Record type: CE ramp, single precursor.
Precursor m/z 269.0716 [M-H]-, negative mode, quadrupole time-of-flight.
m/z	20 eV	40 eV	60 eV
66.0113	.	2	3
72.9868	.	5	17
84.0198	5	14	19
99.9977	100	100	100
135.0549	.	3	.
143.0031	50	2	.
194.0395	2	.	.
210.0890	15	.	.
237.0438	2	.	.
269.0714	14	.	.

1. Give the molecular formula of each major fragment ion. 143.0031 C3H3N4OS-, 99.9977 C2H2N3S-
2. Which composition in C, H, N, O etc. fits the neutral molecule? C10H14N4O3S
3. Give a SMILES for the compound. COC(=O)CC1(NC(=O)Nc2nncs2)CCC1
